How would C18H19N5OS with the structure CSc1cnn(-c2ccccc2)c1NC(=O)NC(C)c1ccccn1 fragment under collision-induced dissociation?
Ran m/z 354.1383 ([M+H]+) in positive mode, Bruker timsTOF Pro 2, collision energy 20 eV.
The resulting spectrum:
strong:
106.0657, 123.0922, 232.0544
medium:
149.0714, 206.0750
weak:
354.1388
CCS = 183.6
